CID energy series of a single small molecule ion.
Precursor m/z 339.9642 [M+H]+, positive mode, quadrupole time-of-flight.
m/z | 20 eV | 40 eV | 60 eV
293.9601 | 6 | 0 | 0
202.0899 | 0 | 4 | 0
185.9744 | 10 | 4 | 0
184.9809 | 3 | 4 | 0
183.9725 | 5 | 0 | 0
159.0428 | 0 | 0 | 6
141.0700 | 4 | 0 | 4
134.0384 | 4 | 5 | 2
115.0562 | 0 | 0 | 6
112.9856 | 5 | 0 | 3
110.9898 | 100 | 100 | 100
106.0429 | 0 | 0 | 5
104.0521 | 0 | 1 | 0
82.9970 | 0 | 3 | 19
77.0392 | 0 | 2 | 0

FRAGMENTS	110.9898 C5H3OS+
FORMULA	C13H10BrNO3S
SMILES	O=C(NC(C(=O)O)c1ccc(Br)cc1)c1ccsc1
